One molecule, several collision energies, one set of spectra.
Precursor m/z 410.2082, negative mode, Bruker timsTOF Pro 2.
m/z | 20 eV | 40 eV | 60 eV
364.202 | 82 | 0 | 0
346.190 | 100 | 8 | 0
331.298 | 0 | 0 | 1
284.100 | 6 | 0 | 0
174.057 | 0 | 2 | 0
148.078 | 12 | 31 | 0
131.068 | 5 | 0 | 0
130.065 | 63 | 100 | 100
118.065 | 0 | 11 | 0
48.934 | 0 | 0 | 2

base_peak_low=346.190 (C22H24N3O-); base_peak_high=130.065 (C9H8N-)
{"adduct": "[M+HCOO]-", "formula": "C22H27N3O2", "smiles": "CC(NC(=O)NC1c2ccccc2CC1O)c1cccc(N2CCCC2)c1"}
